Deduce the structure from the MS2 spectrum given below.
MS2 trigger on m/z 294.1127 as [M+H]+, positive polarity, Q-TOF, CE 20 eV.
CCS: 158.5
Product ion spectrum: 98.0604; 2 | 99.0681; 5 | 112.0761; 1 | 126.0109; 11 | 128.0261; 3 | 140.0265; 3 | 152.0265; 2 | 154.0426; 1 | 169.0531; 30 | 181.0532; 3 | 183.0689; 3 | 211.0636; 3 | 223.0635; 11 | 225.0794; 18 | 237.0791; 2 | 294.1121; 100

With [M+H]+ as the ion type, we get M = 294.1127 - 1.0073 = 293.1054.
Taking C13H16ClN5O from the 33 candidates at 10 ppm (+3.7 ppm error, RDBE 8).
Consistent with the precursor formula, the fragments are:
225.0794 C11H14ClN2O+, loss of C2H3N3
223.0635 C11H12ClN2O+, loss of C2H5N3
211.0636 C10H12ClN2O+, loss of C3H5N3
183.0689 C9H12ClN2+, loss of C4H5N3O
181.0532 C9H10ClN2+, loss of C4H7N3O
169.0531 C8H10ClN2+, loss of C5H7N3O
140.0265 C7H7ClN+, loss of C6H10N4O
126.0109 C6H5ClN+, loss of C7H12N4O
Structural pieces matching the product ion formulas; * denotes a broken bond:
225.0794 *CC1CN(Cc2ncccc2Cl)CCO1
223.0635 *CC1CN(Cc2ncccc2Cl)CCO1
211.0636 *C1CN(Cc2ncccc2Cl)CCO1
183.0689 *CCN(C*)Cc1ncccc1Cl
Conclusion: 4-[(3-chloropyridin-2-yl)methyl]-2-[(1H-1,2,3-triazol-1-yl)methyl]morpholine, C13H16ClN5O, Clc1cccnc1CN1CCOC(Cn2ccnn2)C1.
Spatial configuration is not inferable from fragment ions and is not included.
